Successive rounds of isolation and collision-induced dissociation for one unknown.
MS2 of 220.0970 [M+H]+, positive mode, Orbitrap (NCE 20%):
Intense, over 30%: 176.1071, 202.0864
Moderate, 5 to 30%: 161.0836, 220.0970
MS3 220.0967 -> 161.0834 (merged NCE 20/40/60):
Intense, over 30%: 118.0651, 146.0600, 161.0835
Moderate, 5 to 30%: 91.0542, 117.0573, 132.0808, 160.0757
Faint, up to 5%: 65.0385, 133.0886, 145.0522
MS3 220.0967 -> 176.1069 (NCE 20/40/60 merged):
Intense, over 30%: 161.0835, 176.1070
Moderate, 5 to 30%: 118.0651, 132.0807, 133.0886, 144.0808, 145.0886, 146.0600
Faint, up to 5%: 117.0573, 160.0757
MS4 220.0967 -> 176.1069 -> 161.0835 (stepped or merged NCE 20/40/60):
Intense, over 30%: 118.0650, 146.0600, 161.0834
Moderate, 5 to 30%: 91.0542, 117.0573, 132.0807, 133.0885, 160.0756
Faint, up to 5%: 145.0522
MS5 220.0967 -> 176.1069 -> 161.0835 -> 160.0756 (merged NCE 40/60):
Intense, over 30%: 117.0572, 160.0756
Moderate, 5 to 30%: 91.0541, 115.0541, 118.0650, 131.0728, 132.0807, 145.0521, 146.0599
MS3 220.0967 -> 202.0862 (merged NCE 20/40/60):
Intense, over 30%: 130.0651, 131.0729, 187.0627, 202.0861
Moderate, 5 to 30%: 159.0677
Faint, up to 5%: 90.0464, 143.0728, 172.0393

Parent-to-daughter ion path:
C12H14NO3+ -(C2H3O2)-> C10H11NO+
C12H14NO3+ -(CO2)-> C11H14NO+ -(CH3)-> C10H11NO+ -(H)-> C10H10NO+
C12H14NO3+ -(H2O)-> C12H12NO2+
formula: C12H13NO3
smiles: COc1ccc2c(c1)c(C(=O)O)c(C)n2C
